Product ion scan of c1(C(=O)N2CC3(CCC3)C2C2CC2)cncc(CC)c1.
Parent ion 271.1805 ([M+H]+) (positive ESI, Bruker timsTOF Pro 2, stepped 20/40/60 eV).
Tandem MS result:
271.181  0.267 = C17H23N2O+
163.088  1.000 = C9H11N2O+
151.088  0.079 = C8H11N2O+
148.064  0.061 = C8H8N2O+
136.074  0.108
135.093  0.033 = C8H11N2+
120.071  0.038 = C7H8N2+
107.074  0.232 = C7H9N+
106.066  0.154 = C7H8N+
93.060  0.070 = C6H7N+
CCS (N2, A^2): 172.8
